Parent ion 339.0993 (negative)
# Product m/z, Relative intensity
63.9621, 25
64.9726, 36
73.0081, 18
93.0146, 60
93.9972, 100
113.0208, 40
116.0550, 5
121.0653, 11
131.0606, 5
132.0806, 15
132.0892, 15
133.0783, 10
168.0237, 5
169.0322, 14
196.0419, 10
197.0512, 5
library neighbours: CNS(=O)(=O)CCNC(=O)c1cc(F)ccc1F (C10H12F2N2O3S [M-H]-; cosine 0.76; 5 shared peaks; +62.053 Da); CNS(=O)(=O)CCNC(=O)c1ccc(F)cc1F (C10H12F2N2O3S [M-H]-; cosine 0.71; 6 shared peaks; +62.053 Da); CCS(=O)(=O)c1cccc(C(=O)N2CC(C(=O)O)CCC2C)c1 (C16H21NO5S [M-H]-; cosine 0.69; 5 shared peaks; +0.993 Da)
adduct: [M-H]-
candidate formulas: C12H22Cl2N4O3 (-0.9 ppm), C16H18F2N2O2S (+2.6 ppm), C10H20F4N2O4S (-4.2 ppm), C9H21N6O4PS (-5.0 ppm), C9H19F3N2O8 (-8.2 ppm); 87 CHNOPSFCl formulas within 10 ppm
formula: C16H18F2N2O2S
fragments: 169.0322 C8H9O2S-, 132.0806 C9H10N-, 113.0208 C6H3F2-, 93.9972 CH4NO2S-, 93.0146 C6H2F-, 73.0081 C6H-, 63.9621 O2S-
groups: secondary amine; sulfonamide; benzene ring; aryl fluoride
smiles: CNS(=O)(=O)c1cccc(C(C)NCc2ccc(F)c(F)c2)c1
name: 3-(1-{[(3,4-difluorophenyl)methyl]amino}ethyl)-N-methylbenzene-1-sulfonamide
instrument: Bruker timsTOF Pro 2
collision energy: 60 eV
ccs: 178.6
